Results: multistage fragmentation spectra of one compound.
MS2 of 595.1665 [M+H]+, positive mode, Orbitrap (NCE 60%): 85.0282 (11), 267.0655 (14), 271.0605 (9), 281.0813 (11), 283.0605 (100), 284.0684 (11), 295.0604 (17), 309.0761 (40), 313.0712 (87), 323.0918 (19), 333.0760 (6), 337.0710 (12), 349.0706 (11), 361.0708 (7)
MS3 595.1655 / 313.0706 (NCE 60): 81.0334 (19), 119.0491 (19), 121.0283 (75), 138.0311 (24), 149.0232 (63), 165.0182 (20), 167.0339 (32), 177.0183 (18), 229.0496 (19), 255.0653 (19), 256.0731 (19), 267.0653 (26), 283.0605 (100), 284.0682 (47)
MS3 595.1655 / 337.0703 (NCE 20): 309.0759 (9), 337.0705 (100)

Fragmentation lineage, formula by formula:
C27H31O15+, minus C10H18O9 gives C17H13O6+
C27H31O15+, minus C8H18O9 gives C19H13O6+
Q: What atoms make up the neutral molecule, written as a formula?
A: C27H30O15
Q: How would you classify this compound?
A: Phenylpropanoids and polyketides / Flavonoids
Q: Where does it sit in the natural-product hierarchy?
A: Shikimates and Phenylpropanoids / Flavonoids
Q: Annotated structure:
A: O=c1cc(-c2ccc(O)cc2)oc2cc(O)c(C3OC(CO)C(O)C(O)C3OC3OC(CO)C(O)C(O)C3O)c(O)c12
Q: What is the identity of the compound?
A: Meloside A
Q: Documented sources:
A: Cucumis sativus, Cucumis melo
